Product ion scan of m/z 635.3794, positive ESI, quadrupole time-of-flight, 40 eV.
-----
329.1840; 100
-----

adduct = [2M+Na]+
formula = C17H26N2O3
fragments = 329.1840 C17H26N2NaO3+
rdbe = 6
